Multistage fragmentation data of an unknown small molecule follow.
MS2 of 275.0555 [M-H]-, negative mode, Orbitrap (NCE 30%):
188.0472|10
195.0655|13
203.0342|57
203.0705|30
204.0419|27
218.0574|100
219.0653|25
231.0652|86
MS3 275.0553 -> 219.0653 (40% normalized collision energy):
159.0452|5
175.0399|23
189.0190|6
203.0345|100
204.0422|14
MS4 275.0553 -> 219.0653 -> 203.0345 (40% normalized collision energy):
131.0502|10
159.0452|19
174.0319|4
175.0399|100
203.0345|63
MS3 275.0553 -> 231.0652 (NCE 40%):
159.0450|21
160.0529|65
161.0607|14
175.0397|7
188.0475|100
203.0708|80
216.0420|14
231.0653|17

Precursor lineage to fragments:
C14H11O6- -(C2O2)-> C12H11O4- -(CH4)-> C11H7O4-
C14H11O6- -(CO2)-> C13H11O4-
Suggest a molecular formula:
C14H12O6
Propose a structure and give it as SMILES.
COc1cc(O)c2c(c1)C1(OC2=O)C(C)=CC(=O)C1O
Title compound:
Talaroflavone
